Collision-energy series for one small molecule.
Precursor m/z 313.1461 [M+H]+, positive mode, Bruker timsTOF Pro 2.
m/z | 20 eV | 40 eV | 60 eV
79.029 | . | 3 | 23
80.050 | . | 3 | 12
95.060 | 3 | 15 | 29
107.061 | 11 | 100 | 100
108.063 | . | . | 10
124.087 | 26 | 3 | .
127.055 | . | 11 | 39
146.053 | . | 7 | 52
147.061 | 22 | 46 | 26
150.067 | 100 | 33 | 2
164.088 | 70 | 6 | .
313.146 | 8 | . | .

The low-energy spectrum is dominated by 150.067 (C7H8N3O+), the high-energy spectrum by 107.061 (C6H7N2+).
Q: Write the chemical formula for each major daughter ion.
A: 164.088 C10H11FN+; 150.067 C7H8N3O+; 147.061 C10H8F+; 146.053 C10H7F+; 127.055 C10H7+; 124.087 C6H10N3+; 107.061 C6H7N2+; 95.060 C5H7N2+
Q: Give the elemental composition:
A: C17H17FN4O
Q: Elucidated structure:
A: O=C(NCCc1cnccn1)NC1C2Cc3cc(F)ccc3C21
Q: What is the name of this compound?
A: 3-{4-fluoro-1H,1aH,6H,6aH-cyclopropa[a]inden-1-yl}-1-[2-(pyrazin-2-yl)ethyl]urea
